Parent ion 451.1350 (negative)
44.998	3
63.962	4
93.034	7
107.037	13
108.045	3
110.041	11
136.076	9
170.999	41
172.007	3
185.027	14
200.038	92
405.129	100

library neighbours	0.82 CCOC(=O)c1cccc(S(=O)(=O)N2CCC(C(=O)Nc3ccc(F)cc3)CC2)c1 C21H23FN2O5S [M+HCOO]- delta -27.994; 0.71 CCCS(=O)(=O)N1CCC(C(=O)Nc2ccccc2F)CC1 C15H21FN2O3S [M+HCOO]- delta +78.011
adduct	[M+HCOO]-
formula	C20H23FN2O4S
fragments	405.129 C20H22FN2O4S-; 200.038 C8H10NO3S-; 170.999 C6H5NO3S-
neutral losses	CH2O2 (formic acid from the adduct) to 405.129
smiles	CCOc1cccc(S(=O)(=O)N2CCC(C(=O)Nc3ccc(F)cc3)CC2)c1
instrument	Orbitrap ID-X, MSn scans merged into one pseudo-MS2
collision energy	NCE 15/20/40/60 merged
